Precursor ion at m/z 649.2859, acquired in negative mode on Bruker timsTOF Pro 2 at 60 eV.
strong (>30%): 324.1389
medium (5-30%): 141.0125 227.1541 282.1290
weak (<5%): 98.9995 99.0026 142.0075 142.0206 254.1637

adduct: [2M-H]-
formula: C15H23N3O3S
name: N-(1-cyclohexyl-3-hydroxypropyl)-2-acetamido-1,3-thiazole-4-carboxamide
smiles: CC(=O)Nc1nc(C(=O)NC(CCO)C2CCCCC2)cs1
